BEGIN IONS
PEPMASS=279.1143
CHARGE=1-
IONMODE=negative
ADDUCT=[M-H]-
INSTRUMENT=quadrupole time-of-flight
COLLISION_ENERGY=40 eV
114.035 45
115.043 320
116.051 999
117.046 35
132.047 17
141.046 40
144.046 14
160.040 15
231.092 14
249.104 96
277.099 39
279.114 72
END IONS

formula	C17H16N2O2
groups	amide, alcohol, benzene ring, indole
smiles	c1cc(CO)cc(CNC(=O)c2ccc3cc[nH]c3c2)c1
